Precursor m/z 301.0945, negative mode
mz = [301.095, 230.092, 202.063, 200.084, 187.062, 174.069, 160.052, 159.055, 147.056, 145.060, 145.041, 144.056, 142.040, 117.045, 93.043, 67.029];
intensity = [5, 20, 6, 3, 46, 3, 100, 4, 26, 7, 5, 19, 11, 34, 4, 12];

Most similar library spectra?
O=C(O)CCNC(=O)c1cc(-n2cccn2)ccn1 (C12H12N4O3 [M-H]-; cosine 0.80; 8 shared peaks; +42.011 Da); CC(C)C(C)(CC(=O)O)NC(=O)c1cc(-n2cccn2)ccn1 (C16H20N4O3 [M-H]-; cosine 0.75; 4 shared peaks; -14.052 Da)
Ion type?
[M-H]-
Assigned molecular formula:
C14H14N4O4
Precursor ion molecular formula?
C14H13N4O4-
Assigned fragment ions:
187.062 C9H7N4O-; 159.055 C9H7N2O-; 147.056 C8H7N2O-; 145.041 C8H5N2O-; 144.056 C8H6N3-; 142.040 C8H4N3-; 117.045 C7H5N2-; 67.029 C3H3N2-
Assigned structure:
O=C(NC1CCOC1C(=O)O)c1cc(-n2cccn2)ccn1
Which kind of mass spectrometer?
Bruker timsTOF Pro 2
Collision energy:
40 eV
CCS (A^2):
169.3
